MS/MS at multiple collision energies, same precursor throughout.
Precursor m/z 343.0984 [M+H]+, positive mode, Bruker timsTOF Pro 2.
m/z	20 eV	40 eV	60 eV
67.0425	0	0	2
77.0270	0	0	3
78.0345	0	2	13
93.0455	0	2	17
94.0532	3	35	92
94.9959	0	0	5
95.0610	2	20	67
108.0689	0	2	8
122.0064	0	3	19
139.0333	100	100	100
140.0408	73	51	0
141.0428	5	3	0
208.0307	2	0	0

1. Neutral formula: C15H14N6O2S
2. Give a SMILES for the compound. Nc1cc(CSc2nnnn2-c2ccc3c(c2)OCCO3)ccn1
